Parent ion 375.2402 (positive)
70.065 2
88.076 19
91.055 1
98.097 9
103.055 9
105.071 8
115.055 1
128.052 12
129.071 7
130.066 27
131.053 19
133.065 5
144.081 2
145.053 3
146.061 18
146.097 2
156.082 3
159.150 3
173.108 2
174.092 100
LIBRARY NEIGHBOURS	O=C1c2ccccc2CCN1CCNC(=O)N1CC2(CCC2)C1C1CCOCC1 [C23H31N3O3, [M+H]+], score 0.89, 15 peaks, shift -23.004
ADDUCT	[M+H]+
NEUTRAL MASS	374.2318
CANDIDATE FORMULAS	C20H30N4O3 (+3.0 ppm), C18H32F2N4S (+3.6 ppm), C17H34N4O3S (-6.0 ppm), C15H30F4N4O2 (+6.5 ppm), C17H32ClFN6 (-8.5 ppm); 31 CHNOPSFCl formulas within 10 ppm
FORMULA	C20H30N4O3
SMILES	CC1(C)CN(C(=O)NCCN2CCc3ccccc3C2=O)CCN1CCO
INSTRUMENT	Bruker timsTOF Pro 2
COLLISION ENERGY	60 eV
CCS	182.3
